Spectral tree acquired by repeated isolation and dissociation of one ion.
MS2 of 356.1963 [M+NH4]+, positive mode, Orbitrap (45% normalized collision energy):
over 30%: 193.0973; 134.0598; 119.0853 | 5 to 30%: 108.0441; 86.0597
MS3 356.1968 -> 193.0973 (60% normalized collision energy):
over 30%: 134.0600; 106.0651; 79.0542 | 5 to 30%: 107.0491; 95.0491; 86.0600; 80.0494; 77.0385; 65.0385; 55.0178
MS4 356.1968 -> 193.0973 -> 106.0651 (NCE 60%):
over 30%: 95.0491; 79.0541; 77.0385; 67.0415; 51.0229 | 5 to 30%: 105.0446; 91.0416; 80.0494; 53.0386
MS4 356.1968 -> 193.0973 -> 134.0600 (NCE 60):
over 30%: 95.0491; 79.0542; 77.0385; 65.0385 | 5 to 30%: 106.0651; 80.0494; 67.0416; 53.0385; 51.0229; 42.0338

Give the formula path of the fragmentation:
C20H26N3O3+ -(C10H13NO)-> C10H13N2O2+ -(C3H5NO2)-> C7H8N+
C20H26N3O3+ -(C10H13NO)-> C10H13N2O2+ -(C2H5NO)-> C8H8NO+
Question: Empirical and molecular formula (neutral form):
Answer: C20H22N2O3
Question: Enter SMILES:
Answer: CNC(=O)C1CN(C(=O)Cc2cc(C)ccc2C)c2ccccc2O1
